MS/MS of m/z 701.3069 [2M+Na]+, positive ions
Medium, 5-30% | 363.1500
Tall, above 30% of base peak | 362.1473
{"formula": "C19H21N3O3", "fragments": "362.1473 C19H21N3NaO3+", "instrument": "Bruker timsTOF Pro 2", "collision_energy": "20 eV", "ccs": "243.4"}
